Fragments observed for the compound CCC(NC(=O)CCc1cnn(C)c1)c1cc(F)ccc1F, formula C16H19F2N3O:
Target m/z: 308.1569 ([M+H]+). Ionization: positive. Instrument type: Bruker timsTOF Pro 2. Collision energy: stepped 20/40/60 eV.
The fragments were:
Peak          M/Z           norm. int.
-----------------------------------------
1             95.0612       34
2             101.0205      3
3             107.0303      3
4             127.0364      100
5             137.0719      8
6             154.0984      18
7             155.0677      7
8             308.1573      38
Collision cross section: 170.4
